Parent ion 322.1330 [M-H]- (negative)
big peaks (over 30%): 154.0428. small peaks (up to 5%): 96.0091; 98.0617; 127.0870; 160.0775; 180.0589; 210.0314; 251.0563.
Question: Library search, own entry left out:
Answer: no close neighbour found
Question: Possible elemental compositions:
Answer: C16H22ClN3O2 (+0.7 ppm), C11H19F2N5O4 (-0.7 ppm), C14H21N5O2S (-4.1 ppm), C14H21ClF3N3 (+8.3 ppm), C19H18FN3O (-9.6 ppm); 35 CHNOPSFCl formulas within 10 ppm
Question: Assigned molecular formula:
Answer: C16H22ClN3O2
Question: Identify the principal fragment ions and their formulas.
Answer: 154.0428 C8H9ClN-
Question: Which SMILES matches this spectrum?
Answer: O=C(CNC(=O)CNc1ccc(CC)c(Cl)c1)N1CCCC1
Question: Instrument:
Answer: Bruker timsTOF Pro 2
Question: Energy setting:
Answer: 40 eV
Question: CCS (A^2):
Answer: 186.7
